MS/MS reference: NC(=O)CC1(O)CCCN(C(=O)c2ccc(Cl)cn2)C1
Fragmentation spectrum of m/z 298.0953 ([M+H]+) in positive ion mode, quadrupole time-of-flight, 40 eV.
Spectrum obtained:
235.064 15 C12H12ClN2O+
169.017 8 C7H6ClN2O+
139.990 68 C6H3ClNO+
124.076 6 C7H10NO+
123.068 6
111.995 100 C5H3ClN+
96.081 8 C6H10N+
95.073 4 C6H9N+
CCS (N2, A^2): 162.2
